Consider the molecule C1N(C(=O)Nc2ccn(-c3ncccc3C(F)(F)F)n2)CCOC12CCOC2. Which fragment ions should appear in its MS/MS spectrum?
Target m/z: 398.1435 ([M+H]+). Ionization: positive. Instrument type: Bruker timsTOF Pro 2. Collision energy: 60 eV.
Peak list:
74.0606 <5>
155.0428 <10>
160.0312 <7>
172.0309 <5>
187.0421 <5>
207.0478 <17>
215.0370 <32>
235.0437 <100>
Collision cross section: 187.6
